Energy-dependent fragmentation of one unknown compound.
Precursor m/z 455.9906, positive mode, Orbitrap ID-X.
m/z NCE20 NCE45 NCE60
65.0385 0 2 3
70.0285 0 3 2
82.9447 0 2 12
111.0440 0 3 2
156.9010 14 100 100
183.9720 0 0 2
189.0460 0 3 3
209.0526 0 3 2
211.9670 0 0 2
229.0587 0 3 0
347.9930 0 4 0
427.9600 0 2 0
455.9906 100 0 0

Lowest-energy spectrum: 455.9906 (C16H12Cl3F3N3O3+) on top. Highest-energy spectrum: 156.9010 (C3Cl3O+) on top.
ADDUCT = [M+H]+
FORMULA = C16H11Cl3F3N3O3
SMILES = CCOC(=O)c1cnn(-c2ccc(NC(=O)C(Cl)=C(Cl)Cl)cc2)c1C(F)(F)F
NAME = Pyr3
